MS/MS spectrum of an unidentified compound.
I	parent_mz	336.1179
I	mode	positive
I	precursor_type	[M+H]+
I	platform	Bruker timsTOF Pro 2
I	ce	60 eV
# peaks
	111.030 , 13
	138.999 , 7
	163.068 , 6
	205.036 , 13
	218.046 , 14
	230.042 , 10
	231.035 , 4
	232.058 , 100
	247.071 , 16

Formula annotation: C16H18FN3O2S. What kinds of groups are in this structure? amide, alcohol, primary amine, benzene ring, thiazole, aryl fluoride. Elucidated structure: NC(CO)C(=O)NC1CCCc2nc(-c3ccc(F)cc3)sc21.
